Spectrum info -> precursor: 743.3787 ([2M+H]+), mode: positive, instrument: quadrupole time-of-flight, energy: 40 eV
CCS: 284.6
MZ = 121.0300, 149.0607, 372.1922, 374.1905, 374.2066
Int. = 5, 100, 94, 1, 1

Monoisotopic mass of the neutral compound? 371.1845
Neutral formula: C20H25N3O4
For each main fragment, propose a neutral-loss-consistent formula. 372.1922 C20H26N3O4+, 149.0607 C9H9O2+, 121.0300 C7H5O2+
Q: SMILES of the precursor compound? CCOc1ccc(C(=O)N2CCC(OC)(c3nc(C4CC4)no3)CC2)cc1
